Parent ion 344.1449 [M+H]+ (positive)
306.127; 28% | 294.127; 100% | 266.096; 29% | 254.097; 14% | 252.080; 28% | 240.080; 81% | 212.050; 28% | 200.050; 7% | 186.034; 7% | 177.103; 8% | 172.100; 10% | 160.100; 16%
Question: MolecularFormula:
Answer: C15H22FN3O3S
Question: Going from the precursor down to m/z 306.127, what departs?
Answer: FH3O
Question: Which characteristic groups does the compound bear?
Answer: alcohol, sulfonamide, pyridine, piperidine
Question: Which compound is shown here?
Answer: N-(cyclopropylmethyl)-6-[3-fluoro-3-(hydroxymethyl)piperidin-1-yl]pyridine-3-sulfonamide
Question: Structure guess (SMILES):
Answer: O=S(=O)(NCC1CC1)c1ccc(N2CCCC(F)(CO)C2)nc1
Question: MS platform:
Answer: Bruker timsTOF Pro 2
Question: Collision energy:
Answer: 40 eV
Question: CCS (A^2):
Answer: 183.7
